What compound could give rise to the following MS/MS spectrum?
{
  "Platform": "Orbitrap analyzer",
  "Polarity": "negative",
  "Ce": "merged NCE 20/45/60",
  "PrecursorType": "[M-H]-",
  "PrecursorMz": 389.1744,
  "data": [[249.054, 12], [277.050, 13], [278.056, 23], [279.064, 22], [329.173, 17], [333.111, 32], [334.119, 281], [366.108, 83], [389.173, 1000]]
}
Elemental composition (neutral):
C25H26O4
What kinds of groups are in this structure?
phenol; benzene ring; prenyl
Proposed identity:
Erysubin f
Give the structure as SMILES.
CC(C)=CCc1cc(-c2coc3c(CC=C(C)C)c(O)ccc3c2=O)ccc1O
Detected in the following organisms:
Erythrina poeppigiana, Erythrina variegata, Erythrina suberosa, Erythrina sacleuxii and others
